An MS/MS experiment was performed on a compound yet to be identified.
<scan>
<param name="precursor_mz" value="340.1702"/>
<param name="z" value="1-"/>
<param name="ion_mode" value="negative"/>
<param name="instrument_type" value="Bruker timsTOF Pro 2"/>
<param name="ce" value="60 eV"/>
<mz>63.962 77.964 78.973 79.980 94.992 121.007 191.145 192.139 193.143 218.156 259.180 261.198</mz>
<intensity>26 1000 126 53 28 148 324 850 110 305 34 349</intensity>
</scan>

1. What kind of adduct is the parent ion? [M-H]-
2. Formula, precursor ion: C16H26N3O3S-
3. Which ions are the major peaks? 261.198 C16H25N2O-, 218.156 C14H20NO-, 192.139 C12H18NO-, 191.145 C13H19O-, 77.964 NO2S-
4. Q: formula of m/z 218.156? C14H20NO-
5. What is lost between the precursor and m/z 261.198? HNO2S
6. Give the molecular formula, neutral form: C16H27N3O3S
7. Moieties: amide, sulfonamide, piperazine
8. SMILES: C1CN(S(N)(=O)=O)CCN1C(=O)C12CC3CC(CC(C)(C3)C1)C2
